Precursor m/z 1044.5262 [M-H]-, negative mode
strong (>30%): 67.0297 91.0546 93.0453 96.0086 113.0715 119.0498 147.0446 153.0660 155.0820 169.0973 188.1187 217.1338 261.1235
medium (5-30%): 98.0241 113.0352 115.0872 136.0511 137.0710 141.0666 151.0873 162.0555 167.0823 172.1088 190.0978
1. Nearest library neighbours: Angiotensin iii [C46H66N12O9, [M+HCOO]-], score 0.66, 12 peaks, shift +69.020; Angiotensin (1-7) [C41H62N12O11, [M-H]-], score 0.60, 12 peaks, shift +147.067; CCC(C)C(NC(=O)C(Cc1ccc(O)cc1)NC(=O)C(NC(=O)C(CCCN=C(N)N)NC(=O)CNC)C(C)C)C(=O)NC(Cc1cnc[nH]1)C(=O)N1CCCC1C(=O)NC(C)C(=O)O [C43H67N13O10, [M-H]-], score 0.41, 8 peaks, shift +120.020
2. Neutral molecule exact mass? 1045.5345
3. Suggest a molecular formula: C50H71N13O12
4. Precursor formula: C50H70N13O12-
5. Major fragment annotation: 261.1235 C14H17N2O3-, 217.1338 C13H17N2O-, 147.0446 C9H7O2-, 119.0498 C8H7O-, 98.0241 C4H4NO2-, 96.0086 C4H2NO2-, 91.0546 C7H7-, 67.0297 C3H3N2-
6. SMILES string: CCC(C)C(NC(=O)C(Cc1ccc(O)cc1)NC(=O)C(NC(=O)C(CCCN=C(N)N)NC(=O)C(N)CC(=O)O)C(C)C)C(=O)NC(Cc1cnc[nH]1)C(=O)N1CCCC1C(=O)NC(Cc1ccccc1)C(=O)O
7. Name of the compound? Angiotensin ii
8. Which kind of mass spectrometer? Orbitrap ID-X
9. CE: stepped or merged NCE 20/30/60
